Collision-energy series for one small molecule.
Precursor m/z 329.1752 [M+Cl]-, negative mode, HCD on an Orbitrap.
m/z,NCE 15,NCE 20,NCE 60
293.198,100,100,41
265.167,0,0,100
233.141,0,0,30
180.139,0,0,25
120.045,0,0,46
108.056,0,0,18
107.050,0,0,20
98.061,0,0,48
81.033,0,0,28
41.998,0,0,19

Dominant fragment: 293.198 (C15H25N4O2-) at low energy, 265.167 (C13H21N4O2-) at high energy.
Question: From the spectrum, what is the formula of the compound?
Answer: C15H26N4O2
Question: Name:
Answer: N-(2-ethyl-2-methoxybutyl)-1-[(1H-1,2,3-triazol-5-yl)methyl]cyclobutane-1-carboxamide
Question: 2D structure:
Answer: CCC(CC)(CNC(=O)C1(Cc2cn[nH]n2)CCC1)OC
